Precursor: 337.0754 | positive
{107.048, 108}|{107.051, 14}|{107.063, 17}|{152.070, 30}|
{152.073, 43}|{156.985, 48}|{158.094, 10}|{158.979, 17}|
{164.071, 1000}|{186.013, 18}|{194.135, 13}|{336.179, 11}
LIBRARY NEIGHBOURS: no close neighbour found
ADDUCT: [M+H]+
CANDIDATE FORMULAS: C16H14ClFN2O3 (+1.3 ppm), C10H9FN10OS (+4.7 ppm), C10H21FO7S2 (-9.4 ppm); 106 CHNOPSFCl formulas within 10 ppm
FORMULA: C16H14ClFN2O3
PRECURSOR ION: C16H15ClFN2O3+
FRAGMENTS: 164.071 C9H10NO2+, 156.985 C7H3ClFO+, 107.048 C7H7O+
SMILES: NC(=O)COc1ccc(CNC(=O)c2cccc(F)c2Cl)cc1
INSTRUMENT: Bruker timsTOF Pro 2
COLLISION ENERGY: 20 eV
CCS: 177.4
